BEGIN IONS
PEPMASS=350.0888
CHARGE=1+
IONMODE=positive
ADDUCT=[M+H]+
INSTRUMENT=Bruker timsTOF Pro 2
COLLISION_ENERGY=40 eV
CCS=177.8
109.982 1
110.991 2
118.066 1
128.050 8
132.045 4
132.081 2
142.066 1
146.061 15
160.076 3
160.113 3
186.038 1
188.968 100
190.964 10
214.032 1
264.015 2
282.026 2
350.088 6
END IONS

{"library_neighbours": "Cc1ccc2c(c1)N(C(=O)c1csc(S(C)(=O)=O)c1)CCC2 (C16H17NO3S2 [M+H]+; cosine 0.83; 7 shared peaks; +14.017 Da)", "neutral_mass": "349.0806", "candidate_formulas": "C17H19NO3S2 (+2.5 ppm), C14H17F2NO5S (+5.7 ppm), C15H8FN9O (-5.9 ppm), C19H15ClF3N (-8.6 ppm); 97 CHNOPSFCl formulas within 10 ppm", "formula": "C17H19NO3S2", "fragments": "188.968 C6H5O3S2+, 160.076 C10H10NO+, 146.061 C9H8NO+, 132.045 C8H6NO+, 128.050 C9H6N+", "groups": "amide, sulfone, benzene ring, thiophene", "smiles": "c1ccc2c(c1)C(C)CCCN2C(=O)c1csc(S(C)(=O)=O)c1"}
